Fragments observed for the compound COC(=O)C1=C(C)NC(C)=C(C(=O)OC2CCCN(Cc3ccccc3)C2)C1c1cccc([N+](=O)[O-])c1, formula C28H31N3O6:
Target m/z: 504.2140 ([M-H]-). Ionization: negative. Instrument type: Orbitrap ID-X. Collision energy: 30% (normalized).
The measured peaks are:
45.9932 13 NO2-
92.0265 14
108.0214 3
122.0245 100 C6H4NO2-
140.0351 5
166.0143 3
208.0610 3 C10H10NO4-
224.0710 10 C14H10NO2-
268.0604 4 C15H10NO4-
295.0709 7 C16H11N2O4-
298.0583 2 C15H10N2O5-
313.0817 10 C16H13N2O5-
381.1804 27 C22H25N2O4-
472.1858 4 C27H26N3O5-
504.2117 18 C28H30N3O6-
